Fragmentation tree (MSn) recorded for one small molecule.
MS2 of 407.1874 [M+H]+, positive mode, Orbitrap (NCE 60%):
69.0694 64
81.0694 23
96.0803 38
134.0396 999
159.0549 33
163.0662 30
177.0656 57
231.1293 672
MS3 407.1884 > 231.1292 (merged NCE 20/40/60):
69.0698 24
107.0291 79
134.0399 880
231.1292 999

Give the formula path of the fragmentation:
C23H24FN4O2+ -(C9H8N2O2)-> C14H16FN2+
Which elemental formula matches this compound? C23H23FN4O2
Output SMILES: COc1ccc2c(=O)n(CC3CCN(Cc4ccc(C#N)cc4F)CC3)cnc2c1
Name: 3-fluoro-4-({4-[(7-methoxy-4-oxo-3,4-dihydroquinazolin-3-yl)methyl]piperidin-1-yl}methyl)benzonitrile
